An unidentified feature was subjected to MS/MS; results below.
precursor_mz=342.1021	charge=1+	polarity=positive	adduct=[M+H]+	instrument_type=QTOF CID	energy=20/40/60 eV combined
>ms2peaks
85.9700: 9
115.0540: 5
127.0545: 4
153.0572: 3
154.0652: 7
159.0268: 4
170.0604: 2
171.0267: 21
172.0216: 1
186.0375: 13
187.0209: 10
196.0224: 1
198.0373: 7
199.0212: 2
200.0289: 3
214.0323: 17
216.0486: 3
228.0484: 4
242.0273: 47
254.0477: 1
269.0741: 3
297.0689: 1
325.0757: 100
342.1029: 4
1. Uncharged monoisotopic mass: 341.0946
2. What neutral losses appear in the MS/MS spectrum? H3N (ammonia) to 325.0757
3. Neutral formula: C16H15N5O2S
4. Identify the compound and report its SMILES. Cc1sc(NC(=O)c2cnnn2C)c(C(N)=O)c1-c1ccccc1
